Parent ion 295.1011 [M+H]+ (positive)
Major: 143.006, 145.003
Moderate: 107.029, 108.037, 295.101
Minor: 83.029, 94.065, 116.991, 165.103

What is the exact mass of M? 294.0935
Candidate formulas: C8H15F5N4S (+0.2 ppm), C15H16ClFN2O (+1.0 ppm), C8H10F4N8 (-8.9 ppm); 38 CHNOPSFCl formulas within 10 ppm
From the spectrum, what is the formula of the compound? C15H16ClFN2O
Q: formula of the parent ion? C15H17ClFN2O+
Fragment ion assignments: 165.103 C9H13N2O+; 143.006 C7H5ClF+; 108.037 C7H5F+; 107.029 C7H4F+
What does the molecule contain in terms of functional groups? amide, nitrile, benzene ring, aryl fluoride, aryl chloride
Write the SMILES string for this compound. CN(Cc1c(F)cccc1Cl)C(=O)C1(C#N)CCCC1
Instrument: Bruker timsTOF Pro 2
CE: stepped 20/40/60 eV
CCS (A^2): 162.0
